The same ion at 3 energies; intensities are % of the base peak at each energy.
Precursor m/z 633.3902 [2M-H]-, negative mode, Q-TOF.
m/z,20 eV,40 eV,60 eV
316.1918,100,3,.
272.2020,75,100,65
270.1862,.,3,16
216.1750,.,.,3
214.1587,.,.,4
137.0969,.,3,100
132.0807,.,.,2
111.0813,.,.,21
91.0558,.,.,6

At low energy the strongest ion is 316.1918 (C19H26NO3-), but at high energy 137.0969 (C9H13O-) outgrows it.
Fragments: 316.1918 C19H26NO3-; 272.2020 C18H26NO-; 270.1862 C18H24NO-; 137.0969 C9H13O-; 111.0813 C7H11O-
Formula: C19H27NO3
Smiles: C1(O)CCN(C(C(=O)O)c2ccccc2C)CC1C1CCCC1
